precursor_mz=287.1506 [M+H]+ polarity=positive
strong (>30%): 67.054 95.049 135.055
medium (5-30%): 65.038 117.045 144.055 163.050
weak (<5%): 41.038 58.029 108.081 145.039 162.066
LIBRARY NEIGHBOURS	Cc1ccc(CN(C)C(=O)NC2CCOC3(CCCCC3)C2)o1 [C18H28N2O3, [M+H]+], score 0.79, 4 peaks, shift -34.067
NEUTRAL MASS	286.1430
FORMULA	C15H18N4O2
FRAGMENTS	135.055 C7H7N2O+; 95.049 C6H7O+; 67.054 C5H7+
SMILES	CNC(=O)C1CCCC1NC(=O)c1ccc2[nH]ccc2n1
INSTRUMENT	Orbitrap ID-X
COLLISION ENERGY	NCE 60
